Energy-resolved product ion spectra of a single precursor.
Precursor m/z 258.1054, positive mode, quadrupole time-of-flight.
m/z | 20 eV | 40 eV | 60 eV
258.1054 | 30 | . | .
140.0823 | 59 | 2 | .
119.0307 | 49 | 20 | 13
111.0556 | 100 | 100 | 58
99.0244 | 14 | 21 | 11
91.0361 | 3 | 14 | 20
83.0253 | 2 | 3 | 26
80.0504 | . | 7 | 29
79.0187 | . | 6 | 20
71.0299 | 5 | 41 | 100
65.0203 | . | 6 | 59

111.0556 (C5H7N2O+) rules the low-energy spectrum, and 71.0299 (C4H4F+) rules the high-energy one.
{"adduct": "[M+H]+", "formula": "C11H13F2N3O2", "smiles": "Cc1noc(C2CN(C(=O)C3C(C)C3(F)F)C2)n1"}
